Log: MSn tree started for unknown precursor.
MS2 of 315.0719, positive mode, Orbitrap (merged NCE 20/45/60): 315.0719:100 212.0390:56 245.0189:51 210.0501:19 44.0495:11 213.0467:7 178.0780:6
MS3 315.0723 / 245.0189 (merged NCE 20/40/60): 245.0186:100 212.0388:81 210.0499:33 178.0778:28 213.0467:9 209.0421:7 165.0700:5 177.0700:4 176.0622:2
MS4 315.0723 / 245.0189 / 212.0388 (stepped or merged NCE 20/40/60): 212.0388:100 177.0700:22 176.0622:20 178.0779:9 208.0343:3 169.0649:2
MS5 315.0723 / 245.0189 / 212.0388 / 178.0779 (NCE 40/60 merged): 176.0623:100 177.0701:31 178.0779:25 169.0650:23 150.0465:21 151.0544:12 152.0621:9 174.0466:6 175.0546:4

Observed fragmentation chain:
C17H16ClN2S+, minus C3H6N2 gives C14H10ClS+, minus HS gives C14H9Cl+
adduct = [M+H]+
formula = C17H15ClN2S
smiles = Clc1ccc2c(c1)C(C1=NCCN1)c1ccccc1CS2
